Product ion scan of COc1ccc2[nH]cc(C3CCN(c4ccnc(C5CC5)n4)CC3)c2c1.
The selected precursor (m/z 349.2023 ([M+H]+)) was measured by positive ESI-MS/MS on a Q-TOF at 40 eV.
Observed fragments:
136.0877(5.4)  148.0876(64.0)  160.0847(22.4)  162.1034(12.0)  172.0771(11.3)  173.0842(34.7)  174.1014(30.7)  175.1105(17.3)  198.0923(5.9)  199.0996(10.3)  200.1157(11.3)  202.1345(26.9)  265.1218(16.3)  319.1563(5.7)  333.1718(12.2)  334.1787(7.1)  349.2030(100.0)
